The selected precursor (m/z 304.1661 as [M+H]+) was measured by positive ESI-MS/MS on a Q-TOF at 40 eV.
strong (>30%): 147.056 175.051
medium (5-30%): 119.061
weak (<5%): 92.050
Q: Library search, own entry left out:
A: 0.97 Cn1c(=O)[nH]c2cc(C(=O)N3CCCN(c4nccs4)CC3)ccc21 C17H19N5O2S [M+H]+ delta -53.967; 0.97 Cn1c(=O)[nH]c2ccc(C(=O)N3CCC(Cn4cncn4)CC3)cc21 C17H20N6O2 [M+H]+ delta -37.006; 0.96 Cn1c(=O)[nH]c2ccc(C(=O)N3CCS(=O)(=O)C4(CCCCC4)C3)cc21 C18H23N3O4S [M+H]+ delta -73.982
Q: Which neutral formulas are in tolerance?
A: C11H24F3N3OS (-1.3 ppm), C16H21N3O3 (+1.8 ppm), C14H26NO4P (-3.7 ppm), C14H20F3N3O (+9.8 ppm); 20 CHNOPSFCl formulas within 10 ppm
Q: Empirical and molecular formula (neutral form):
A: C16H21N3O3
Q: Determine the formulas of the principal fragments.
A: 175.051 C9H7N2O2+; 147.056 C8H7N2O+; 119.061 C7H7N2+
Q: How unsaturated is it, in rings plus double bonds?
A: 8
Q: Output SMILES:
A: N(CC)(CC1CCCO1)C(=O)c1ccc2c(c1)[nH]c(=O)n2C
